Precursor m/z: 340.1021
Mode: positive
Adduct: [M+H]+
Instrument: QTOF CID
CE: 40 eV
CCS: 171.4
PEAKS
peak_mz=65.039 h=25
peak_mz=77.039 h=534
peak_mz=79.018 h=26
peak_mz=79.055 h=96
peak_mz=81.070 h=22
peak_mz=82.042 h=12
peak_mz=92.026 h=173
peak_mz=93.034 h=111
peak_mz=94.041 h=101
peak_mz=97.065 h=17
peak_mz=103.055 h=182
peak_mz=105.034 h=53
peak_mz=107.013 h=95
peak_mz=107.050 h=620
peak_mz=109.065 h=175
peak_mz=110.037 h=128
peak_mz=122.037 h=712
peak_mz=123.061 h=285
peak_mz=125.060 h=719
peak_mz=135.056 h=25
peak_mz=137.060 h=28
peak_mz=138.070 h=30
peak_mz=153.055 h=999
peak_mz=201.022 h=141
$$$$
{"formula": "C16H18FNO4S", "groups": "methoxy, sulfonamide, benzene ring, aryl fluoride", "smiles": "Fc1ccc(CCNS(=O)(=O)c2ccc(OC)cc2OC)cc1"}
